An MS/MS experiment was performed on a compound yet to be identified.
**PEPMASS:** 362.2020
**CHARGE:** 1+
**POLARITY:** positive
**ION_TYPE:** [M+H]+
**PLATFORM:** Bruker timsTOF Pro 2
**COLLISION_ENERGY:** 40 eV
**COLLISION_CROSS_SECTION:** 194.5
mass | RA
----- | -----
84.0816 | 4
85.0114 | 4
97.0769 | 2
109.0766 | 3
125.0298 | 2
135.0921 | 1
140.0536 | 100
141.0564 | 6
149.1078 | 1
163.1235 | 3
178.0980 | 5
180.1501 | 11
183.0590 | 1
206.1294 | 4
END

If [M+H]+ is correct, the neutral compound is 362.2020 - 1.0073 = 361.1947 Da.
Taking C18H27N5OS from the 36 candidates at 10 ppm (+3.0 ppm error, RDBE 8).
Product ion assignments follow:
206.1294 C11H16N3O+, loss of C7H12N2S
180.1501 C10H18N3+, loss of C8H10N2OS
178.0980 C9H12N3O+, loss of C9H16N2S
140.0536 C7H10NS+, loss of C11H18N4O
84.0816 C5H10N+, loss of C13H18N4OS; tetrahydropyridinium (piperidine type)
The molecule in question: N-[1-(2-ethyl-1,3-thiazol-4-yl)ethyl]-4-(1-ethyl-1H-pyrazol-4-yl)piperidine-1-carboxamide (C18H27N5OS), SMILES c1sc(CC)nc1C(C)NC(=O)N1CCC(c2cnn(CC)c2)CC1.
